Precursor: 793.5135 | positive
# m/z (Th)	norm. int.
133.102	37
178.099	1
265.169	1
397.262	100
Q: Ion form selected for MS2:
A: [2M+H]+
Q: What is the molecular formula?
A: C23H32N4O2
Q: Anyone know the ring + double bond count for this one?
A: 10
Q: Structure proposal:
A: Cc1cc(C)c(CNCC2CCn3ncc(C(=O)N4CCOCC4)c3C2)c(C)c1
Q: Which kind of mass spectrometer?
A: Bruker timsTOF Pro 2
Q: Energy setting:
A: stepped 20/40/60 eV
Q: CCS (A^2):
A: 275.3
